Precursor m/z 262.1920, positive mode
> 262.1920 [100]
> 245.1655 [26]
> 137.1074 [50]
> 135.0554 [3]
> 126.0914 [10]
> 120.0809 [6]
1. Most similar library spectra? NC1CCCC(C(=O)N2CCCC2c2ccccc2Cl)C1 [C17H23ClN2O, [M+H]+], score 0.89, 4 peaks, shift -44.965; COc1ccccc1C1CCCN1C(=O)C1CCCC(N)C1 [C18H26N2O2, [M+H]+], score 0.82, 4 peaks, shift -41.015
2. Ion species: [M+H]+
3. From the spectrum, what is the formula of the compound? C15H23N3O
4. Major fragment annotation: 245.1655 C15H21N2O+; 137.1074 C8H13N2+; 126.0914 C7H12NO+
5. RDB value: 6
6. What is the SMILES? Cc1ccncc1CCNC(=O)C1CCC(N)CC1
7. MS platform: Orbitrap ID-X
8. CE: NCE 20%
